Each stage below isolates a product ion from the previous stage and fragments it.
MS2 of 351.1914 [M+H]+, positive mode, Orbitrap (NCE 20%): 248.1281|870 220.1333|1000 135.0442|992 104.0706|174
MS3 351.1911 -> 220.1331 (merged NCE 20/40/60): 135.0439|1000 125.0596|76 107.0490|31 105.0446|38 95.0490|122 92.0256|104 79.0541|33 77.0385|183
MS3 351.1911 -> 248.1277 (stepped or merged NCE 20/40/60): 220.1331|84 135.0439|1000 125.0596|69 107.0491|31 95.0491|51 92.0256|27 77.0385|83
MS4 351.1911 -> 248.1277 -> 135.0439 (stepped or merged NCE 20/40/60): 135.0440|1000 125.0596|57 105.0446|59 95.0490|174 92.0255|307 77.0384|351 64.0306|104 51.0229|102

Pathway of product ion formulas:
C18H27N2O5+ -(C5H9NO3)-> C13H18NO2+
C18H27N2O5+ -(C4H9NO2)-> C14H18NO3+ -(C6H11NO)-> C8H7O2+
Neutral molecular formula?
C18H26N2O5
Suggested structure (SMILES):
COC(=O)CCNC(=O)C(CC(C)C)NC(=O)c1ccc(OC)cc1
